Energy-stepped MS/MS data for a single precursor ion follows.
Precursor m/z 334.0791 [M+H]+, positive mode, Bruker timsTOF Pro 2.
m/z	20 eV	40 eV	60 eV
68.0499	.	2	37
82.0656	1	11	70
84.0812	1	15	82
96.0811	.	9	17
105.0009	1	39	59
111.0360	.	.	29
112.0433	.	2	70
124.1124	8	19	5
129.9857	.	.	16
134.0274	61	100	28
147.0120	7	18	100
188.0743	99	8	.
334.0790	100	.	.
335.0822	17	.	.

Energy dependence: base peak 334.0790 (C13H18ClFN3O2S+) at low CE -> 147.0120 (C5H5ClFN2+) at high CE.
Q: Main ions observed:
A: 188.0743 C8H14NO2S+, 147.0120 C5H5ClFN2+, 134.0274 C4H8NO2S+, 129.9857 C5H2ClFN+, 111.0360 C5H4FN2+, 105.0009 C3H5O2S+, 84.0812 C5H10N+, 82.0656 C5H8N+
Q: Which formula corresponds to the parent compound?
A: C13H17ClFN3O2S
Q: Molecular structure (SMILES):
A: O=S(=O)(C1CC1)N1CCC(Nc2ncc(Cl)cc2F)CC1
